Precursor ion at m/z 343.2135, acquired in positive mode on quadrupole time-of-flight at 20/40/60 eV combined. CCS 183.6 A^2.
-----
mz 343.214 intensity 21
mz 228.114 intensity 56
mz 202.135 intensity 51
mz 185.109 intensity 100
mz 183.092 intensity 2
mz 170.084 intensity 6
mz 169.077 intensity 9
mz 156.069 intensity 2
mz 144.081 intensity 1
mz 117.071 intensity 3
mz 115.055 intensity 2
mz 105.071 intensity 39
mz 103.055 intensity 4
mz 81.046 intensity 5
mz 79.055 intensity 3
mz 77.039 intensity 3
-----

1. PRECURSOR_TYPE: [M+H]+
2. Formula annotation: C19H26N4O2
3. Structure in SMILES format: O=C(NCc1nccn1CCc1ccccc1)NC1CCCCC1O
